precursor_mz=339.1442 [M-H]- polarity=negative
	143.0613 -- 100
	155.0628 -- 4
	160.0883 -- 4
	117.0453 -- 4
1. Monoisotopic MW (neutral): 340.1511
2. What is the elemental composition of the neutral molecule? C16H19F3N4O
3. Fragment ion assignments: 160.0883 C9H10N3-, 155.0628 C7H8FN2O-, 143.0613 C9H7N2-
4. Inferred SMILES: CC(NC(=O)N1CCCC(C(F)(F)F)C1)c1nc2ccccc2[nH]1
5. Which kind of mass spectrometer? Bruker timsTOF Pro 2
6. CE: 40 eV
7. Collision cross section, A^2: 179.9
